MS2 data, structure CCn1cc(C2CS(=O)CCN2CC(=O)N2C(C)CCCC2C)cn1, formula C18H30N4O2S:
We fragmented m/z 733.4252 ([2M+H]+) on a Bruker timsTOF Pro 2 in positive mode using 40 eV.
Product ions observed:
strong (>30%): 245.132 [C11H21N2O2S+]
medium (5-30%): 183.148 [C10H19N2O+] 246.128
weak (<5%): 86.006 [C3H4NS+] 112.110 [C7H14N+] 123.092 [C7H11N2+] 171.151 317.235 [C18H29N4O+]
